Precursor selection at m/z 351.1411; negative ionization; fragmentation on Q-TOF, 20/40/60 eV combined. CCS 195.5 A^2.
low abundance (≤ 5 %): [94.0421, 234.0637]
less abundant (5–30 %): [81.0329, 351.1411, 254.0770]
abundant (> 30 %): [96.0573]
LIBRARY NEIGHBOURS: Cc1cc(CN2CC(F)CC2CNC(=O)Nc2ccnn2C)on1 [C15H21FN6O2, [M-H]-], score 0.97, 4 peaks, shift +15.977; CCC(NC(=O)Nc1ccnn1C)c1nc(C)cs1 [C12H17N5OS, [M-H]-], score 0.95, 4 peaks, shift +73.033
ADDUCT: [M-H]-
FORMULA: C15H21FN6OS
PRECURSOR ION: C15H20FN6OS-
SMILES: N1(Cc2csc(C)n2)CC(F)CC1CNC(=O)Nc1ccnn1C
